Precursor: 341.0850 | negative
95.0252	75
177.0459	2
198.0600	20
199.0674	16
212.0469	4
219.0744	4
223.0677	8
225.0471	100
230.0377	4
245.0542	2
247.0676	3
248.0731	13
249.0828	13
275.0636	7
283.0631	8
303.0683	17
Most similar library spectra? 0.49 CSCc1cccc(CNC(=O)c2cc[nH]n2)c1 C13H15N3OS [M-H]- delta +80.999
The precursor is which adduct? [M-H]-
Monoisotopic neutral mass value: 342.0928
Which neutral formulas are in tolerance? C17H12F2N4O2 (-1.6 ppm), C14H21F3O2S2 (-3.6 ppm), C13H24Cl2N2O2S (-3.7 ppm), C15H18O9 (-8.2 ppm); 98 CHNOPSFCl formulas within 10 ppm
Which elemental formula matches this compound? C17H12F2N4O2
Parent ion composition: C17H11F2N4O2-
Identify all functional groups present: amide, aniline nitrogen, benzene ring, aryl fluoride
Top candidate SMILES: O=C(Nc1ccc(F)cc1Nc1ccccc1F)c1ccc(=O)[nH]n1
MS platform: Bruker timsTOF Pro 2
CE: 40 eV
CCS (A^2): 183.3
